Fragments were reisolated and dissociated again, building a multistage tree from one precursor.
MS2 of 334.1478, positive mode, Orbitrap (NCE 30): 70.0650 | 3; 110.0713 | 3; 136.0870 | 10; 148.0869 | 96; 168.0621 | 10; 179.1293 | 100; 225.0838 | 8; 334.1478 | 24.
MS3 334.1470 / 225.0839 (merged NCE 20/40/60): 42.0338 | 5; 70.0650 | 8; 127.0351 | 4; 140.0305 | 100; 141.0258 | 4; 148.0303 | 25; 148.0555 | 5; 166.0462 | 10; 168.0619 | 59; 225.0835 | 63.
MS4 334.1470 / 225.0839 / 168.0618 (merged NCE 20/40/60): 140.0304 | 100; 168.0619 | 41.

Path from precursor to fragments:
C16H18F2N5O+, minus C5H7N3 gives C11H11F2N2O+, minus C2H3NO gives C9H8F2N+
Precursor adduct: [M+H]+
Identify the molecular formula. C16H17F2N5O
Elucidated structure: Cc1ccc(N2CC(N(C)C(=O)Nc3c(F)cccc3F)C2)nn1
